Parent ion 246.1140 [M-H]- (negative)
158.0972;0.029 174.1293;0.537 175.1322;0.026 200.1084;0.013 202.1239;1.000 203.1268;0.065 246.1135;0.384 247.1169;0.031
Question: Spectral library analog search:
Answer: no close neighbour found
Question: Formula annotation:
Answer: C14H17NO3
Question: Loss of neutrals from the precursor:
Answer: CO2 (carbon dioxide) to 202.1239
Question: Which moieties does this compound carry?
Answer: carboxylic acid, lactam, benzene ring
Question: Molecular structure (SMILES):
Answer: CC(C)c1ccc(N2CCC(C(=O)O)C2=O)cc1
Question: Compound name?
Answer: 2-oxo-1-[4-(propan-2-yl)phenyl]pyrrolidine-3-carboxylic acid
Question: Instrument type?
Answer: Bruker timsTOF Pro 2
Question: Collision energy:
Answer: 20 eV
Question: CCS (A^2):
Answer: 163.0
